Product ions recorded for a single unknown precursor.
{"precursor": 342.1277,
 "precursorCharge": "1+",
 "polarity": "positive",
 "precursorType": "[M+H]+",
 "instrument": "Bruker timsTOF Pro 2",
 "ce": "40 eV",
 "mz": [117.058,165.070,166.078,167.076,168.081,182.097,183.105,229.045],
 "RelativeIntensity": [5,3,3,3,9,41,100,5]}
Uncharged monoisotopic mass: 341.1198
Which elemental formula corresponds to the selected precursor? C18H20N3O2S+
What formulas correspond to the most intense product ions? 183.105 C13H13N+; 182.097 C13H12N+; 168.081 C12H10N+; 165.070 C13H9+
Suggest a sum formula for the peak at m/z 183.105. C13H13N+
Interpret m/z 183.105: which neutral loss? C5H7N2O2S
Formula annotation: C18H19N3O2S
Note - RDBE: 11
Predicted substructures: aniline nitrogen, sulfonamide, benzene ring, imidazole
Proposed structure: c1ccc(-c2ccccc2N(C)S(=O)(=O)c2cn(C)c(C)n2)cc1
Title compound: N-{[1,1'-biphenyl]-2-yl}-N,1,2-trimethyl-1H-imidazole-4-sulfonamide
